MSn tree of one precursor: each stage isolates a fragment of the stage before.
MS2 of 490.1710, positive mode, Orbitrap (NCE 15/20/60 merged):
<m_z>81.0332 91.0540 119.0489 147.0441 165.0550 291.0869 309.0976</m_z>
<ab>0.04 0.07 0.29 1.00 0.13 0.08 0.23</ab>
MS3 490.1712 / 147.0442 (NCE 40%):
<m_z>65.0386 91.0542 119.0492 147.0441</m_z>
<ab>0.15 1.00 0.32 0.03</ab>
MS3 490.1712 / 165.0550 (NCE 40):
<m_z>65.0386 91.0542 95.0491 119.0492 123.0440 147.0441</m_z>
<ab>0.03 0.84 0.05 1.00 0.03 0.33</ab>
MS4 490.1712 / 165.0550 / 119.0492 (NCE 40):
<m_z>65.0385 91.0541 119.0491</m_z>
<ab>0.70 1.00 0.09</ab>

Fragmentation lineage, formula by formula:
C24H28NO10+, minus C15H21NO8 gives C9H7O2+
C24H28NO10+, minus C15H19NO7 gives C9H9O3+, minus CH2O2 gives C8H7O+
Adduct: [M+NH4]+
Formula: C24H24O10
Class: Lipids and lipid-like molecules > Fatty Acyls > Fatty acyl glycosides
Smiles: c1cc(C=CC(=O)OCC2OC(OC(=Cc3ccccc3)C(=O)O)C(O)C(O)C2O)ccc1O
